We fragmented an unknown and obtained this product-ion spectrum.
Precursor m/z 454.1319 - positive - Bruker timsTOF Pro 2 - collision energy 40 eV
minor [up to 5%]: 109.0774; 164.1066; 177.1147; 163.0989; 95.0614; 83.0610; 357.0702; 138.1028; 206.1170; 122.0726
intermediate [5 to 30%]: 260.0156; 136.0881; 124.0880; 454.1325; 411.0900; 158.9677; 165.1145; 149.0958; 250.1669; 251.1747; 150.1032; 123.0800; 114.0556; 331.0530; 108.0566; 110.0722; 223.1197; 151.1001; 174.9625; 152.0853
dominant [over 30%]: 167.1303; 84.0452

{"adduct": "[M+H]+", "formula": "C19H24ClN5O4S", "rdbe": "10", "groups": "amide, aniline nitrogen, sulfonamide, benzene ring, piperazine, morpholine, pyrazole", "smiles": "Cn1cc(N2CCN(C(=O)C3CN(S(=O)(=O)c4ccccc4Cl)CCO3)CC2)cn1"}
